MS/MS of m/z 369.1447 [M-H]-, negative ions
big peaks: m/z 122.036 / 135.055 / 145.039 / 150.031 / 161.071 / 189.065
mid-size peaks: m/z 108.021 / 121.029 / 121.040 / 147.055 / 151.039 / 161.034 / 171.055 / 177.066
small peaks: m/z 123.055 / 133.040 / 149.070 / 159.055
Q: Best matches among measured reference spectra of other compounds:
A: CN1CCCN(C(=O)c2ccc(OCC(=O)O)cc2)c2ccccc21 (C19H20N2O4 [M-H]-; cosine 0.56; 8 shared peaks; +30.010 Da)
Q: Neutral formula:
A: C20H22N2O5
Q: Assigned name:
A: 7-{[3-(3,4-dimethoxyphenyl)-3-oxopropyl]amino}-2-methyl-2H-1,4-benzoxazin-3(4H)-one
Q: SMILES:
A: c1(OC)cc(C(=O)CCNc2ccc3c(c2)OC(C)C(=O)N3)ccc1OC
Q: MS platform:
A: Orbitrap ID-X
Q: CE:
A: NCE 60%
